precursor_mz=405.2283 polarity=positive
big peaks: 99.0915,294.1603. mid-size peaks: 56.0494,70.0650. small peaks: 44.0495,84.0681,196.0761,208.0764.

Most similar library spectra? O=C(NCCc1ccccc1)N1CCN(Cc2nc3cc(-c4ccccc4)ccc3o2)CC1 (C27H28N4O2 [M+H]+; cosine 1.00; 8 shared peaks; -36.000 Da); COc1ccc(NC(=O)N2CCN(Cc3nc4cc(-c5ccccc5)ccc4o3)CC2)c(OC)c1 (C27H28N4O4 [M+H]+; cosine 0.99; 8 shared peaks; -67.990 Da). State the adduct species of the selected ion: [M+H]+. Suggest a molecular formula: C24H28N4O2. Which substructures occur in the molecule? tertiary amine; urea; benzene ring; piperazine. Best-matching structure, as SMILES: O=C(NC1CCCC1)N1CCN(Cc2nc3cc(-c4ccccc4)ccc3o2)CC1. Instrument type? Orbitrap ID-X. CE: merged NCE 15/20/60.
